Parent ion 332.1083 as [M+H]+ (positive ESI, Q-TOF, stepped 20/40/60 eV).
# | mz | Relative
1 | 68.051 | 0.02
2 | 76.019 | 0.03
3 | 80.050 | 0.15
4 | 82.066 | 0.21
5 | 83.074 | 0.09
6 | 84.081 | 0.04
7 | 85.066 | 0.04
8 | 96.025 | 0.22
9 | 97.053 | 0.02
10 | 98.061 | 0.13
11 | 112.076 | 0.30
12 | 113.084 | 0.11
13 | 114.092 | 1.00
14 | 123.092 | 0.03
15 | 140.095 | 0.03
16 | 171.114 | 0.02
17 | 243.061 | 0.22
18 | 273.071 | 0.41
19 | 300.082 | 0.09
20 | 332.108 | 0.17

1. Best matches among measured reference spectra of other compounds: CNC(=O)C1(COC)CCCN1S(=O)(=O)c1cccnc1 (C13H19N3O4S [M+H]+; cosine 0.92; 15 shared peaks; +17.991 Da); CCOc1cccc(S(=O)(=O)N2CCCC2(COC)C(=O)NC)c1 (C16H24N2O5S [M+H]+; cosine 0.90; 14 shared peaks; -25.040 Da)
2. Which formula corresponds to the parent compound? C13H18FN3O4S
3. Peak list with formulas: 273.071 C11H14FN2O3S+; 114.092 C6H12NO+; 112.076 C6H10NO+
4. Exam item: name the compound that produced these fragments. 1-[(5-fluoropyridin-3-yl)sulfonyl]-2-(methoxymethyl)-N-methylpyrrolidine-2-carboxamide
5. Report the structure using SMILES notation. CNC(=O)C1(COC)CCCN1S(=O)(=O)c1cncc(F)c1
